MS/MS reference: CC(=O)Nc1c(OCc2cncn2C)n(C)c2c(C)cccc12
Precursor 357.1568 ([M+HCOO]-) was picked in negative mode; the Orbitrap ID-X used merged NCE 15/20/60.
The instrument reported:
> (44.9977) 100
> (145.0770) 10 (C9H9N2-)
> (201.0670) 26 (C11H9N2O2-)
> (216.0903) 23 (C12H12N2O2-)
> (311.1517) 32 (C17H19N4O2-)
